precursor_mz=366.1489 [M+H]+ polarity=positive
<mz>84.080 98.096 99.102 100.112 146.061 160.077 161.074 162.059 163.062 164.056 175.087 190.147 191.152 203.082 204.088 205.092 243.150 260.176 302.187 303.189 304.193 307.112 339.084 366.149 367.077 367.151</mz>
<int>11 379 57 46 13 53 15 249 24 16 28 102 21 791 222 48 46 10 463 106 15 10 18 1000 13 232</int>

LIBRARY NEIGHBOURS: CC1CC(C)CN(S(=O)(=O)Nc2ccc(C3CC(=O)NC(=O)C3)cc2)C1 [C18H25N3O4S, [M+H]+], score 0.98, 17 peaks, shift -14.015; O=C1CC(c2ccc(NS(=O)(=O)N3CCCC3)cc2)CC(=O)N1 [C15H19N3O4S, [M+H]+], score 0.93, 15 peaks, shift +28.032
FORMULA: C17H23N3O4S
SMILES: CC1CCCN(S(=O)(=O)Nc2ccc(C3CC(=O)NC(=O)C3)cc2)C1
INSTRUMENT: Bruker timsTOF Pro 2
COLLISION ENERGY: 20 eV
CCS: 181.3
